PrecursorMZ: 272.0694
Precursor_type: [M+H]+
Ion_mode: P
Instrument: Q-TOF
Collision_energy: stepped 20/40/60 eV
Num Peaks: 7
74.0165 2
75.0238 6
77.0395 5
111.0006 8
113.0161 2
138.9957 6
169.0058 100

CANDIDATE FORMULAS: C12H14ClNO4 (+3.6 ppm), C7H15Cl2N5O2 (+6.8 ppm), C8H18NO5PS (-8.1 ppm); 35 CHNOPSFCl formulas within 10 ppm
FORMULA: C12H14ClNO4
DIAGNOSTIC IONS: 77.0395 = phenyl
SMILES: CN(CCC(=O)O)Cc1cc(Cl)c2c(c1)OCO2
